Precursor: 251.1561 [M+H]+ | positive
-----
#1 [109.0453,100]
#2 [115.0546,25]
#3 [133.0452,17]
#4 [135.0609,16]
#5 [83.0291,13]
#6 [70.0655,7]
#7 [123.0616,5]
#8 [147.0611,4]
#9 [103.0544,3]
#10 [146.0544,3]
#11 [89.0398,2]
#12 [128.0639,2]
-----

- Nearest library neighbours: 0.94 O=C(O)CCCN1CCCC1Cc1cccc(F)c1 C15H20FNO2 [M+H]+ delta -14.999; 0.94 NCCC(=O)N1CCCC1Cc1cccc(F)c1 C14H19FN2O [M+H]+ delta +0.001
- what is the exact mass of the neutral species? 250.1481
- Which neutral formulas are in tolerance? C11H20F2N2O2 (-1.8 ppm), C14H19FN2O (+2.7 ppm), C12H24FO2P (-3.9 ppm), C14H22N2S (-6.2 ppm); 9 CHNOPSFCl formulas within 10 ppm
- From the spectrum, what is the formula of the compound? C14H19FN2O
- Fragment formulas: 135.0609 C9H8F+, 133.0452 C9H6F+, 115.0546 C9H7+, 109.0453 C7H6F+, 70.0655 C4H8N+
- Determine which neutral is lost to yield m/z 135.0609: C5H12N2O
- Which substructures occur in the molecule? amide, primary amine, benzene ring, pyrrolidine, aryl fluoride
- Structural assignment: CC(N)C(=O)N1CCCC1Cc1cccc(F)c1
- MS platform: Bruker timsTOF Pro 2
- Collision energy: 60 eV
- CCS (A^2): 154.0
